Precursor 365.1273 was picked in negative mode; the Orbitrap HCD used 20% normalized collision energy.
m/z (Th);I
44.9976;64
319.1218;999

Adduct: [M+HCOO]-
Candidate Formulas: C17H21ClN2O2 (-0.2 ppm), C16H21N2O3P (+0.4 ppm), C11H22F2O8 (+2.6 ppm), C11H21F4N2O2P (+4.4 ppm); 23 CHNOPSFCl formulas within 5 ppm
Formula: C17H21ClN2O2
Fragments: 319.1218 C17H20ClN2O2-
Smiles: O=C(NC1CCCCC1)c1cc(NC(=O)C2CC2)ccc1Cl
